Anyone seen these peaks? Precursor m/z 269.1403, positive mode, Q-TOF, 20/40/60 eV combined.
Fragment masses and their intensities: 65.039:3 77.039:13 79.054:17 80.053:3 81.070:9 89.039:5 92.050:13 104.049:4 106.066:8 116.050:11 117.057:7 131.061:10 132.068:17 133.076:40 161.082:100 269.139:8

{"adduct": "[M+H]+", "formula": "C15H16N4O", "name": "N-[2-(1H-1,2,3-triazol-1-yl)phenyl]hept-6-ynamide", "smiles": "c1cccc(NC(=O)CCCCC#C)c1-n1ccnn1"}
